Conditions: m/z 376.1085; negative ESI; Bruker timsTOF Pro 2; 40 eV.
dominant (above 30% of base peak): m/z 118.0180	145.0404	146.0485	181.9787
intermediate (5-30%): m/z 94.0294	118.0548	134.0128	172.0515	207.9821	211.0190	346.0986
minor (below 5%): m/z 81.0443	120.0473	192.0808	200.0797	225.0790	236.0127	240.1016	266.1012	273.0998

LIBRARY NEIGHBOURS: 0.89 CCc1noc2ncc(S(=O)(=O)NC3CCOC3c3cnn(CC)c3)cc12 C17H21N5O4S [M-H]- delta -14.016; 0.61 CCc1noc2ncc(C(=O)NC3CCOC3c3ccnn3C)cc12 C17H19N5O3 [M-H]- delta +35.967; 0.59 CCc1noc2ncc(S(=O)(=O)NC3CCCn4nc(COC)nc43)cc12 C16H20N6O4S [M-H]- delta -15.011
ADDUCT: [M-H]-
FORMULA: C16H19N5O4S
FRAGMENTS: 346.0986 C15H16N5O3S-; 207.9821 C7H2N3O3S-; 118.0548 C7H6N2-; 94.0294 C5H4NO-
SMILES: CCc1noc2ncc(S(=O)(=O)NC3CCOC3c3cnn(C)c3)cc12
NAME: 3-ethyl-N-[(2R,3S)-2-(1-methyl-1H-pyrazol-4-yl)oxolan-3-yl]-[1,2]oxazolo[5,4-b]pyridine-5-sulfonamide
